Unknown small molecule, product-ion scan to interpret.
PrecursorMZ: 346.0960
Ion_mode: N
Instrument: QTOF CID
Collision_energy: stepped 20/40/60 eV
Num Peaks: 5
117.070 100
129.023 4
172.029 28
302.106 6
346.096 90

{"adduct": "[M-H]-", "neutral_mass": "347.1037", "precursor_ion": "C17H17ClN3O3-", "fragments": "302.106 C16H17ClN3O-, 172.029 C6H7ClN3O-, 129.023 C5H6ClN2-, 117.070 C9H9-", "neutral_losses": "CO2 (carbon dioxide) to 302.106", "formula": "C17H18ClN3O3", "rdbe": "10", "groups": "carboxylic acid; amide; benzene ring; pyrrolidine; pyrazole; aryl chloride", "smiles": "OC(=O)C1CN(C(=O)c2nn(C)c(C)c2Cl)CC1c1ccccc1"}
